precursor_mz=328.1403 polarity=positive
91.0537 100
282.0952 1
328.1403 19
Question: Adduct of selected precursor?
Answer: [M+H]+
Question: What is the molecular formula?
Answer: C16H17N5O3
Question: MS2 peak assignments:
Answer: 91.0537 C7H7+
Question: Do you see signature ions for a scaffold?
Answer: 91.0537 = benzyl/tropylium
Question: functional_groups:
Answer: ester; benzene ring; pyrimidine
Question: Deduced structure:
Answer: CCOC(=O)C(C)n1cnc2c(nnn2Cc2ccccc2)c1=O
Question: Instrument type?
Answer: Orbitrap ID-X
Question: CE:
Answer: NCE 20
